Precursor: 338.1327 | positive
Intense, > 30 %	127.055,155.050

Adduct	[M+H]+
Neutral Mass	337.1249
Formula	C19H19N3OS
Precursor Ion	C19H20N3OS+
Fragments	155.050 C11H7O+; 127.055 C10H7+
Groups	amide, benzene ring, thiazole
Smiles	C1CCN(c2nccs2)CCN1C(=O)c1cccc2ccccc12
Name	1-(naphthalene-1-carbonyl)-4-(1,3-thiazol-2-yl)-1,4-diazepane
Instrument	Bruker timsTOF Pro 2
Collision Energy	40 eV
Ccs	172.7
